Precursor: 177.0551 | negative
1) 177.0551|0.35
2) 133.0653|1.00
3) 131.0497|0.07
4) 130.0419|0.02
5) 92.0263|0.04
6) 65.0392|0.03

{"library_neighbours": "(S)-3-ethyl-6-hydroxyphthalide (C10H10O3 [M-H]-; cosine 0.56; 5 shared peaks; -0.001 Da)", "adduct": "[M-H]-", "candidate_formulas": "C5H11ClN4O (+1.3 ppm), C8H12F2S (-2.3 ppm), C10H10O3 (-3.5 ppm)", "formula": "C10H10O3", "fragments": "133.0653 C9H9O-; 131.0497 C9H7O-; 92.0263 C6H4O-", "smiles": "c1ccc(O)cc1C1CC1C(=O)O", "instrument": "Orbitrap ID-X", "collision_energy": "merged NCE 20/30/60"}
